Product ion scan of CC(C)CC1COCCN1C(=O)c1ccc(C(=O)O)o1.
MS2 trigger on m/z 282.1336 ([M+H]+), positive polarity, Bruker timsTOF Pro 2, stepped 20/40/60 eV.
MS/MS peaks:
{"mz": 78.0343, "i": 3} C5H4N+; {"mz": 83.0857, "i": 4} C6H11+; {"mz": 95.0129, "i": 25} C5H3O2+; {"mz": 115.0549, "i": 5}; {"mz": 138.0190, "i": 2} C6H4NO3+; {"mz": 139.0032, "i": 100} C6H3O4+; {"mz": 154.0655, "i": 4}; {"mz": 182.0452, "i": 79} C8H8NO4+; {"mz": 183.0297, "i": 3} C8H7O5+; {"mz": 185.0293, "i": 6}; {"mz": 186.0378, "i": 31}; {"mz": 200.0559, "i": 15} C8H10NO5+; {"mz": 282.1336, "i": 21} C14H20NO5+
Collision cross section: 164.8
